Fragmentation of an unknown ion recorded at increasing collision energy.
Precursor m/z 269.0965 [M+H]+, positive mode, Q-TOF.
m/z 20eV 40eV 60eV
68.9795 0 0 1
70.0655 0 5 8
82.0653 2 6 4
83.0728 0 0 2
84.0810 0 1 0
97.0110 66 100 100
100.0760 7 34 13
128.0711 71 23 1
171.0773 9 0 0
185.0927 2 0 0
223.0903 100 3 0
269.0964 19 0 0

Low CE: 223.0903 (C11H15N2OS+) most intense. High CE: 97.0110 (C5H5S+) most intense.
- Which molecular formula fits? C12H16N2O3S
- Enter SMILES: O=C(CN1CCCC1C(=O)O)NCc1cccs1
